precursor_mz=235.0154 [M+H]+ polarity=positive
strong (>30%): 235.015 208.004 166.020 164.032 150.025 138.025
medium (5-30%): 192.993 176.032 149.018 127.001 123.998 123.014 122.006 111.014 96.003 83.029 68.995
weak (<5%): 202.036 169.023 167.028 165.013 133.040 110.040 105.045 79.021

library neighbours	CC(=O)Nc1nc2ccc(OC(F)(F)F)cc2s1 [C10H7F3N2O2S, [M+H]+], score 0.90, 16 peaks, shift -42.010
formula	C8H5F3N2OS
class	Organoheterocyclic compounds > Benzothiazoles
groups	benzene ring, thiazole, trifluoromethyl
smiles	Nc1nc2ccc(OC(F)(F)F)cc2s1
name	riluzole
instrument	Orbitrap ID-X
collision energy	60% (normalized)
